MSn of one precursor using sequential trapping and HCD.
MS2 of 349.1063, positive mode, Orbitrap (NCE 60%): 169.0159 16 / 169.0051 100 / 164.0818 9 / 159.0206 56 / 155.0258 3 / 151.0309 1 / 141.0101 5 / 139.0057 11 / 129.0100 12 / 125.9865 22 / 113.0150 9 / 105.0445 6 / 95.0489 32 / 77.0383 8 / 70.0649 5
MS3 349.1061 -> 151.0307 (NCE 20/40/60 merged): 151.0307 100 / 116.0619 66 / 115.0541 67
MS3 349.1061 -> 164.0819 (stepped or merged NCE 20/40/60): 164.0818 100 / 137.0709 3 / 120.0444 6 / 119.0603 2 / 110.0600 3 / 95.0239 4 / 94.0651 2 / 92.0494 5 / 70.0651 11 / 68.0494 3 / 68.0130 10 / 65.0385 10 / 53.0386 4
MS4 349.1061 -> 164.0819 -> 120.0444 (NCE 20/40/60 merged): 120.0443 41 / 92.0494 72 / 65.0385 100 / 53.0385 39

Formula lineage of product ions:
C16H18ClN4O3+ -(C8H8ClNO2)-> C8H10N3O+ -(CH4N2)-> C7H6NO+
ADDUCT	[M+H]+
FORMULA	C16H17ClN4O3
SMILES	C1CN(c2cc(=O)[nH]cn2)CC1NC(=O)c1ccc(Cl)c(OC)c1
